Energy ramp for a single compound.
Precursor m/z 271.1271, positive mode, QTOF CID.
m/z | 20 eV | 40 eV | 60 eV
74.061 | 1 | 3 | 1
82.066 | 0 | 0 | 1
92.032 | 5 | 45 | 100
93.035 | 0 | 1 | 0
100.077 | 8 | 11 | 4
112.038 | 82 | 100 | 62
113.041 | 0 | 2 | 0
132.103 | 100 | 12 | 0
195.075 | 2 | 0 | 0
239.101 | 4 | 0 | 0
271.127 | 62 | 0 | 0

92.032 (C3H4F2N+) becomes the base peak at high energy, while 132.103 (C6H14NO2+) holds that role at low energy.
- Adduct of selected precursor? [M+H]+
- Give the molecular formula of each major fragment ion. 132.103 C6H14NO2+; 112.038 C3H5F3N+; 100.077 C5H10NO+; 92.032 C3H4F2N+
- Chemical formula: C10H17F3N2O3
- 2D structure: C1C(COC)OCCN1C(=O)CNCC(F)(F)F
